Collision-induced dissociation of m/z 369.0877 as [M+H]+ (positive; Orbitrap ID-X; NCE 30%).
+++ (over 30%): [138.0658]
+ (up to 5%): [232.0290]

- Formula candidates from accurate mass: C16H18Cl2N4O2 (-0.7 ppm), C12H16ClF3N6S (+1.8 ppm), C20H17FN2S2 (-3.5 ppm); 79 CHNOPSFCl formulas within 5 ppm
- What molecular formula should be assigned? C16H18Cl2N4O2
- Functional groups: urea; benzene ring; morpholine; pyrazole; aryl chloride
- Translate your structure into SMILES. Cc1cc(NC(=O)N2CCOC(c3ccc(Cl)c(Cl)c3)C2)n(C)n1
